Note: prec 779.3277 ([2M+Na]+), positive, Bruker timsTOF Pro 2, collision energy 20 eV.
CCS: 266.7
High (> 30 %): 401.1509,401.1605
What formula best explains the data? C21H22N4O3
